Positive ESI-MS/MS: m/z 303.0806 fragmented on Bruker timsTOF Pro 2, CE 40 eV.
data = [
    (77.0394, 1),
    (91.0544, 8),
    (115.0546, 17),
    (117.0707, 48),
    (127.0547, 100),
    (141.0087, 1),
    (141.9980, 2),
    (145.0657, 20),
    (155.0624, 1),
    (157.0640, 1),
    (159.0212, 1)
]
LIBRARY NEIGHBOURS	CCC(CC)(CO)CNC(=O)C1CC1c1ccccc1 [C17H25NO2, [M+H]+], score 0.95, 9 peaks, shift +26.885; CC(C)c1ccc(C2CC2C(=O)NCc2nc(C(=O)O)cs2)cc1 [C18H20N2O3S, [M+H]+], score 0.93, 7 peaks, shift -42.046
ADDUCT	[M+H]+
CANDIDATE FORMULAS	C23H10O (+0.5 ppm), C12H21ClF2S2 (-2.7 ppm), C15H14N2O3S (+2.7 ppm), C14H19ClO3S (-3.4 ppm), C15H17ClF2S (+8.5 ppm); 58 CHNOPSFCl formulas within 10 ppm
FORMULA	C15H14N2O3S
SMILES	O=C(O)c1csc(CNC(=O)C2CC2c2ccccc2)n1
